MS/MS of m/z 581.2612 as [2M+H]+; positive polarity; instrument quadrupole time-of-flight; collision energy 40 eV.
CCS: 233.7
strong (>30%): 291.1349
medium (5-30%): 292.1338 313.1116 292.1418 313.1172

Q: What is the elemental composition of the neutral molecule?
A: C15H18N2O4
Q: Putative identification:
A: 2-[2-(4-methylphenoxy)propanoyl]-5-oxa-2,7-diazaspiro[3.4]octan-6-one
Q: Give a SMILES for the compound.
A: Cc1ccc(OC(C)C(=O)N2CC3(CNC(=O)O3)C2)cc1
